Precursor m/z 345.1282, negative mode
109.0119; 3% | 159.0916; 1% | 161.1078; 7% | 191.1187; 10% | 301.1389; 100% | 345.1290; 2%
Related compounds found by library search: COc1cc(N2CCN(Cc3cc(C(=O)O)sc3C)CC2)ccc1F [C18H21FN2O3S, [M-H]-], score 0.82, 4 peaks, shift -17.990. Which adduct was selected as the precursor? [M-H]-. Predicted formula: C18H22N2O3S. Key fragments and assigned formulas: 301.1389 C17H21N2OS-, 191.1187 C11H15N2O-, 161.1078 C10H13N2-. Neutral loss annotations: CO2 (carbon dioxide) to 301.1389. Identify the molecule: 4-{[4-(2-methoxyphenyl)piperazin-1-yl]methyl}-5-methylthiophene-2-carboxylic acid. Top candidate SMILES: COc1ccccc1N1CCN(Cc2cc(C(=O)O)sc2C)CC1. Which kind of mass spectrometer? Bruker timsTOF Pro 2. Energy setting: 20 eV. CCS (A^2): 198.3.
